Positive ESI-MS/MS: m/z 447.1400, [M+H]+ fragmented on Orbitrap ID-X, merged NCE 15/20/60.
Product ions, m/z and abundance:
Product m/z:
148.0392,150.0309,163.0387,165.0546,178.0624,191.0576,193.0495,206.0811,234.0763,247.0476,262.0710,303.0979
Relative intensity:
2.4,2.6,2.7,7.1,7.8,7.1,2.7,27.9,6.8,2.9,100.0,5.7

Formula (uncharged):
C21H22N2O9
Deduced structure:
COc1ccc2cc(N(C)C(=O)C3=NOC4C(O)C=CC(O)C4(O)C3)c(=O)oc2c1OC
State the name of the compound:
trichodermamide C
Typical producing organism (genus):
Penicillium
